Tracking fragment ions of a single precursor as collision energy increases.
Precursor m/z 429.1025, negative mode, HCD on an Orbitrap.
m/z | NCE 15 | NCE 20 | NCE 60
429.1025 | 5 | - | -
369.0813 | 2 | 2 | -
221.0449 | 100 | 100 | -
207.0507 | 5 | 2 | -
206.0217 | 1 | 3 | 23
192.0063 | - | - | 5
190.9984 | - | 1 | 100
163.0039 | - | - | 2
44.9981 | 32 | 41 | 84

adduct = [M+HCOO]-
formula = C17H20O10
np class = Shikimates and Phenylpropanoids / Coumarins / Simple coumarins
smiles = COc1cc2ccc(=O)oc2c(OC2OC(CO)C(O)C(O)C2O)c1OC
name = 6,7-dimethoxy-8-[(2S,3R,4S,5S,6R)-3,4,5-trihydroxy-6-(hydroxymethyl)oxan-2-yl]oxychromen-2-one
main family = Chenopodiaceae
